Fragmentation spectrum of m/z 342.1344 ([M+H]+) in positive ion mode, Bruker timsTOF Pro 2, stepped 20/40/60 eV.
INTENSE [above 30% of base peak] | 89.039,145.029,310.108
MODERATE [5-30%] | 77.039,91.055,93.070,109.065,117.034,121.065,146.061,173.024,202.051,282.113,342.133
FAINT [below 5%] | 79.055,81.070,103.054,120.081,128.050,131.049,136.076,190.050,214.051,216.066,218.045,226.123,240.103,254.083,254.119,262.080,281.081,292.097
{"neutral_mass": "341.1263", "candidate_formulas": "C19H19NO5 (+2.3 ppm), C14H28ClNO2S2 (+6.2 ppm), C13H28NO3PS2 (+6.7 ppm), C12H16FN7O4 (+6.9 ppm); 57 CHNOPSFCl formulas within 10 ppm", "formula": "C19H19NO5", "neutral_losses": "CH4O (methanol) to 310.108", "smiles": "COC(=O)C1CC12CCN(C(=O)c1cc3ccccc3c(=O)o1)CC2", "name": "methyl 6-(1-oxo-1H-isochromene-3-carbonyl)-6-azaspiro[2.5]octane-1-carboxylate"}
